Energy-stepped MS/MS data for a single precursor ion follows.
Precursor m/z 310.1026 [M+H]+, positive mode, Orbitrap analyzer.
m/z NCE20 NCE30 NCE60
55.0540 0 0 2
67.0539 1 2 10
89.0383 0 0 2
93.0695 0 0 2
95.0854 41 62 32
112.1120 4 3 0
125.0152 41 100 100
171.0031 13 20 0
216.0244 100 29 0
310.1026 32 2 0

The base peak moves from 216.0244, C9H11ClNOS+, at the lowest energy to 125.0152, C7H6Cl+, at the highest.
Write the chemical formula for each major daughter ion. 216.0244 C9H11ClNOS+, 171.0031 C8H8ClS+, 125.0152 C7H6Cl+, 95.0854 C7H11+, 67.0539 C5H7+
Give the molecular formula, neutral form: C16H20ClNOS
What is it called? N-bicyclo[2.2.1]hept-2-yl-2-[(2-chlorobenzyl)sulfanyl]acetamide
Which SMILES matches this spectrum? O=C(CSCc1ccccc1Cl)NC1CC2CCC1C2
